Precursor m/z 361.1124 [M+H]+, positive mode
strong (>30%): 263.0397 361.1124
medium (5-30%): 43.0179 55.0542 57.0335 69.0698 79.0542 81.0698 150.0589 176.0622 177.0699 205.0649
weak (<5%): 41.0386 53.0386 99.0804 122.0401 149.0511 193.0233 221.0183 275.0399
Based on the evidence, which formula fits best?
C17H17FN4O2S
Proposed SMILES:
O=c1c2nnc(SCC3CCCOC3)n2ccn1-c1ccc(F)cc1
Which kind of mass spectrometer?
Orbitrap ID-X
Which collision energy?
NCE 20/45/60 merged
